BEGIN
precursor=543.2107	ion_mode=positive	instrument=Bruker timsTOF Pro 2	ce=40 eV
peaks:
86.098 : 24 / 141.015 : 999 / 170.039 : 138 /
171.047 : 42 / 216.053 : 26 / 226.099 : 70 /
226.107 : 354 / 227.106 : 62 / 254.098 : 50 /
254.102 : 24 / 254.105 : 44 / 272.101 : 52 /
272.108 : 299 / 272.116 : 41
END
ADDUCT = [2M+H]+
FORMULA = C13H15F2NO3
FRAGMENTS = 254.098 C13H14F2NO2+
SMILES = CC(C)CN(CC(=O)O)C(=O)c1cc(F)ccc1F
NAME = 2-[1-(2,5-difluorophenyl)-N-(2-methylpropyl)formamido]acetic acid
